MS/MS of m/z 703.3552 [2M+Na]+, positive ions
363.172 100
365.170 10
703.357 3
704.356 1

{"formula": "C17H28N2O3S", "instrument": "Bruker timsTOF Pro 2", "collision_energy": "20/40/60 eV combined", "ccs": "266.1"}
